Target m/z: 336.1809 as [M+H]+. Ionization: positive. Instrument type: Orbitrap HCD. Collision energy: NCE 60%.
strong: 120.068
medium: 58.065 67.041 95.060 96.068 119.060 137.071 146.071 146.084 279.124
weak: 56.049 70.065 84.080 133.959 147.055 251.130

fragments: 279.124 C16H15N4O+, 147.055 C8H7N2O+, 146.084 C9H10N2+, 146.071 C8H8N3+, 120.068 C7H8N2+, 119.060 C7H7N2+, 67.041 C4H5N+, 58.065 C3H8N+
formula: C19H21N5O
smiles: Cc1cccc(-c2noc(-c3ccc(N4CCN(C)CC4)nc3)n2)c1
name: 1-METHYL-4-{5-[3-(3-METHYLPHENYL)-1,2,4-OXADIAZOL-5-YL]PYRIDIN-2-YL}PIPERAZINE
